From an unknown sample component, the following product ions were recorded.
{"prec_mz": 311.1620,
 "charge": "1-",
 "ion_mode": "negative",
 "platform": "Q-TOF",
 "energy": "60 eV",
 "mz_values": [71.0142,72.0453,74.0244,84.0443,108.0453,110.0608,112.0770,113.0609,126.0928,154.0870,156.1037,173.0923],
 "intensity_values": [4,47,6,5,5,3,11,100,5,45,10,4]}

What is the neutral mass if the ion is [M-H]-? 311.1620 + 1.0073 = 312.1693 Da.
27 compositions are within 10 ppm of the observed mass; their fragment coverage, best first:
C15H24N2O5 +2.4 ppm, 100%
C13H21FN6O2 -5.5 ppm, 100%
C9H25N6O4P +5.7 ppm, 98%
C14H25N4O2P -7.2 ppm, 98%
Tie-break: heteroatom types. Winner C15H24N2O5 (+2.4 ppm, RDBE 5); runner-up C13H21FN6O2 needs more element kinds.
MS2 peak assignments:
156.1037 C8H14NO2-, loss of C7H9NO3
154.0870 C8H12NO2-, loss of C7H11NO3
113.0609 C6H9O2-, loss of C9H14N2O3
112.0770 C6H10NO-, loss of C9H13NO4
72.0453 C3H6NO-, loss of C12H17NO4
The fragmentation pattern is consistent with CC(=O)N(CC(=O)O)CC1CN(C(=O)C2CC(C)C2)CCO1, formula C15H24N2O5.
